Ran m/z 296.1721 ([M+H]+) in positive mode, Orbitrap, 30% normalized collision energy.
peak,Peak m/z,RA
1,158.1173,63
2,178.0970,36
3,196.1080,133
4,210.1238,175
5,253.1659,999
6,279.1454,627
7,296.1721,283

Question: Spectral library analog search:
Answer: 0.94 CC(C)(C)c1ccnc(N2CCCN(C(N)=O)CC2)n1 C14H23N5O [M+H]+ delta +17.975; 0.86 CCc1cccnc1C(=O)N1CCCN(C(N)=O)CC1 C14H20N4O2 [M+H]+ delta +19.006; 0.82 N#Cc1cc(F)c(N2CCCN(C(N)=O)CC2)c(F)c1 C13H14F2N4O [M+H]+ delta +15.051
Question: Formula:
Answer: C13H21N5O3
Question: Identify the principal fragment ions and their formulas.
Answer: 279.1454 C13H19N4O3+; 253.1659 C12H21N4O2+; 210.1238 C10H16N3O2+; 196.1080 C9H14N3O2+; 178.0970 C9H12N3O+
Question: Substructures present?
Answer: methoxy, urea, pyrimidine
Question: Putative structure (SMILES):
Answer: COCc1nc(OC)cc(N2CCCN(C(N)=O)CC2)n1
